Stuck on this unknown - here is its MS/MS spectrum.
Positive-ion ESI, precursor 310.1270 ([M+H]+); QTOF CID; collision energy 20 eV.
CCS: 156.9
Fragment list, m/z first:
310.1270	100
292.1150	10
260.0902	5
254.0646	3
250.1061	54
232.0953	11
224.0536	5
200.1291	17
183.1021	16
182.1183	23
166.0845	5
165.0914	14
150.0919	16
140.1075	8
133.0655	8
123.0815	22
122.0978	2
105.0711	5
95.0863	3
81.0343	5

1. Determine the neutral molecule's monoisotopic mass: 309.1188
2. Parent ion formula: C13H19F3NO4+
3. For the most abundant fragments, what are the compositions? 250.1061 C11H15F3NO2+, 232.0953 C11H13F3NO+, 200.1291 C10H18NO3+, 183.1021 C10H15O3+, 165.0914 C10H13O2+
4. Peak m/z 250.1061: C11H15F3NO2+
5. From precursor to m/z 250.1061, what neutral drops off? C2H4O2
6. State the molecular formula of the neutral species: C13H18F3NO4
7. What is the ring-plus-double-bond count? 4
8. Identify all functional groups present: ester; amide; methoxy; piperidine; trifluoromethyl
9. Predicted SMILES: COC(=O)C1CC2C(CCC(C)N2C(=O)CC(F)(F)F)O1
10. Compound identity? methyl 5-methyl-4-(3,3,3-trifluoropropanoyl)-octahydrofuro[3,2-b]pyridine-2-carboxylate
